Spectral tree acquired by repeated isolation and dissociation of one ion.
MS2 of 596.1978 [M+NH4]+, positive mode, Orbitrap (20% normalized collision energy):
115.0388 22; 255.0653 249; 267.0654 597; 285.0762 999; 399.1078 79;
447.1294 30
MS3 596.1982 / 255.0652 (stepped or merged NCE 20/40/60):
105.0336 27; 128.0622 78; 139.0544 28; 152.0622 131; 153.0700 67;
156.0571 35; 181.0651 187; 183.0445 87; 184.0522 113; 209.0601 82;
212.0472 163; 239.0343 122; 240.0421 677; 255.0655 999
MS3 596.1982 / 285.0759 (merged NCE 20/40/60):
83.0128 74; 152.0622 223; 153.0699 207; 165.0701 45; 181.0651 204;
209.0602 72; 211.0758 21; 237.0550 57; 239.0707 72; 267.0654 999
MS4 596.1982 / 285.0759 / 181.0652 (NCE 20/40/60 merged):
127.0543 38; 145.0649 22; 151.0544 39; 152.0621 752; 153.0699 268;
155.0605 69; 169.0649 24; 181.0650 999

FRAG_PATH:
C27H34NO14+, minus C12H23NO10 gives C15H11O4+
C27H34NO14+, minus C11H21NO9 gives C16H13O5+
- Formula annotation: C27H30O14
- Identify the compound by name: damnacanthol-3-O-beta-primeveroside
- SMILES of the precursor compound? O1C(COC2OCC(O)C(O)C2O)C(O)C(O)C(O)C1Oc1cc2c(c(OC)c1CO)C(=O)c1ccccc1C2=O
- Which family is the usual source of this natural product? Rubiaceae
